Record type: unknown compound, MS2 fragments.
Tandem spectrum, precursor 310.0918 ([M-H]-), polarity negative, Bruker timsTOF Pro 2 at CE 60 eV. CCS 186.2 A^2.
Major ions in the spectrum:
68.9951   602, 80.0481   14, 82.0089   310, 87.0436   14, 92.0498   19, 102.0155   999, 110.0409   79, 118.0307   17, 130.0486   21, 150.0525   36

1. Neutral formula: C12H16F3NO5
2. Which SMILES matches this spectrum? O=C(O)C1CC(C(F)(F)F)CCN1C(=O)OC1CCOC1
3. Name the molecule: 1-[(oxolan-3-yloxy)carbonyl]-4-(trifluoromethyl)piperidine-2-carboxylic acid
